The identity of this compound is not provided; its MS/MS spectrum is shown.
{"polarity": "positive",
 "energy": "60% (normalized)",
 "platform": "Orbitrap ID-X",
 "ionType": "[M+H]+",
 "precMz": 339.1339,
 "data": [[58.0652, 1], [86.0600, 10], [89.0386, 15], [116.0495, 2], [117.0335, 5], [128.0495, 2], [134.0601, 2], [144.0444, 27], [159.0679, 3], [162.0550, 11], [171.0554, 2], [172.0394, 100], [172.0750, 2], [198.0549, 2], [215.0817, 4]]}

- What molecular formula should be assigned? C19H18N2O4
- SMILES: Cc1ccc(C2COCCN2C(=O)c2c[nH]c(=O)c3ccccc23)o1
